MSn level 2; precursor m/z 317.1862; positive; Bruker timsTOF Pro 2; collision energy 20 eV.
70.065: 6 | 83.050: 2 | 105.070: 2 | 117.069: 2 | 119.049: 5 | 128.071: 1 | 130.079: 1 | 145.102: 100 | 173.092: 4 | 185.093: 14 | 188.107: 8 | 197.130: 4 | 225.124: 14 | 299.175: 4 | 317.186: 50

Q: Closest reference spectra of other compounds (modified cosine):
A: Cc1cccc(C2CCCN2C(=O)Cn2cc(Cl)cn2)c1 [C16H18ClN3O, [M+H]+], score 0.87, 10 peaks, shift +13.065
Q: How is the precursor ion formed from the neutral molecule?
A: [M+H]+
Q: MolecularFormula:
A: C18H24N2O3
Q: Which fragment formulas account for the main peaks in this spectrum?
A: 225.124 C11H17N2O3+; 188.107 C12H14NO+; 185.093 C8H13N2O3+; 145.102 C11H13+; 70.065 C4H8N+
Q: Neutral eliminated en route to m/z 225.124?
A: C7H8
Q: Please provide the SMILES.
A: Cc1ccc(C2CCCN2C(=O)C(=O)NCC2CCOC2)cc1
